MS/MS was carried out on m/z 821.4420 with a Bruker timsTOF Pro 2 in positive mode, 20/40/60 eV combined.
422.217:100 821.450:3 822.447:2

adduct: [2M+Na]+
formula: C21H29N5O3
